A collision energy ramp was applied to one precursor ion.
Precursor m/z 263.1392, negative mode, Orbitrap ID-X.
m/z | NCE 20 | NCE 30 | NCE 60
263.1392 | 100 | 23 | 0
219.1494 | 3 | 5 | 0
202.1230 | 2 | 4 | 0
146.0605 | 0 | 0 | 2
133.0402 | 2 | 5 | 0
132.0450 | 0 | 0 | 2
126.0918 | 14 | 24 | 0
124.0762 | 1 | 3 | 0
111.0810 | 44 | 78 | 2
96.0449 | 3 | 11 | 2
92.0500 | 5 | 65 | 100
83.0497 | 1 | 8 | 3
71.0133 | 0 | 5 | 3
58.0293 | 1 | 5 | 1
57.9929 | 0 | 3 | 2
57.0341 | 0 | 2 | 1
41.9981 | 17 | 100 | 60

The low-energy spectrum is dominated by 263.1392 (C14H19N2O3-), the high-energy spectrum by 92.0500 (C6H6N-).
{"adduct": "[M-H]-", "fragments": "126.0918 C7H12NO-, 111.0810 C7H11O-, 96.0449 C5H6NO-, 92.0500 C6H6N-, 41.9981 CNO-", "formula": "C14H20N2O3", "class": "Benzene and substituted derivatives", "smiles": "O=C(CCCCCCC(=O)Nc1ccccc1)NO", "name": "Vorinostat"}
